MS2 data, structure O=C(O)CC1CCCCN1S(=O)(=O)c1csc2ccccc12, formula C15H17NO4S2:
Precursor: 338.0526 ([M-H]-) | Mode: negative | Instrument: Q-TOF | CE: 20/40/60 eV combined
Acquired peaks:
294.0622 (100, C14H16NO2S2-), 230.1009 (7), 160.0445 (7, C6H10NO2S-), 133.0107 (3, C8H5S-), 63.9624 (2, O2S-)
Collision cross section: 183.3
